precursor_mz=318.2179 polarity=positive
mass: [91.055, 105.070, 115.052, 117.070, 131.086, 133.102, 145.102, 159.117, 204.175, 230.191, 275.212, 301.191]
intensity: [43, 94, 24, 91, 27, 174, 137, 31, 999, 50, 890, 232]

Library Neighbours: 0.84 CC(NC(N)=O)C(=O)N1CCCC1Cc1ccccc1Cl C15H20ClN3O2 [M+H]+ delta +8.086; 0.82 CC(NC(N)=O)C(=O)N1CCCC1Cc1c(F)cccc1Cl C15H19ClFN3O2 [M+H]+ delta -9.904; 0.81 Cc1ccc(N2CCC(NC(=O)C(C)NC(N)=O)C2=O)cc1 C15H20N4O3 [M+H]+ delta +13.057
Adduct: [M+H]+
Formula: C18H27N3O2
Diagnostic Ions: 91.055 = benzyl/tropylium
Smiles: O=C(N)NC(C)C(=O)N1CCC(Cc2ccc(C(C)C)cc2)C1
Instrument: Bruker timsTOF Pro 2
Collision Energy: 20/40/60 eV combined
Ccs: 259.3
